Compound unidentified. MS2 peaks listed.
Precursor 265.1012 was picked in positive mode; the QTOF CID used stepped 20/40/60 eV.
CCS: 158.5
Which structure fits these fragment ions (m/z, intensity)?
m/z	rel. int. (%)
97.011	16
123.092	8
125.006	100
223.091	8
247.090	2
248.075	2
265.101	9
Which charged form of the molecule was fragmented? [M+H]+
Which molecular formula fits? C13H16N2O2S
What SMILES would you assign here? Cc1cscc1C(=O)N1C2CCC1CC(=O)NC2
